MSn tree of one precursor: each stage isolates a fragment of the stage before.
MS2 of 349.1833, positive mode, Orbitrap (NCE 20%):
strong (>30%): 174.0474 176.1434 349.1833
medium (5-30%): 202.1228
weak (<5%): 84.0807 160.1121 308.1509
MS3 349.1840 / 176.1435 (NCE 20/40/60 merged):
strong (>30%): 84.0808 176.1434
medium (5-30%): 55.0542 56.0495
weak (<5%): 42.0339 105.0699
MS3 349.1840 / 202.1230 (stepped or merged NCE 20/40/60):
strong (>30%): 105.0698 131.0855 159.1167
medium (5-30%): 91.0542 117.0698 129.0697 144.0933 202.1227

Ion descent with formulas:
C18H23F2N4O+, minus C6H5F2N3O gives C12H18N+
C18H23F2N4O+, minus C5H7F2N3 gives C13H16NO+
What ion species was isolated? [M+H]+
Composition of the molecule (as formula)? C18H22F2N4O
Can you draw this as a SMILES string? c1ccc(C)c(C2CCN(C(=O)Nc3ccn(CC(F)F)n3)CC2)c1
